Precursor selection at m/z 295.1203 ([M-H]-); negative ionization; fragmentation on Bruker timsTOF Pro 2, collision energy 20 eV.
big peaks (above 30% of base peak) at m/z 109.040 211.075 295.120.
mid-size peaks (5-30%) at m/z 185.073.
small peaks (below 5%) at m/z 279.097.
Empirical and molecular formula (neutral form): C16H16N4O2
Enter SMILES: Cc1ccc2cc(C(=O)NCc3nnc(C4CC4)o3)[nH]c2c1
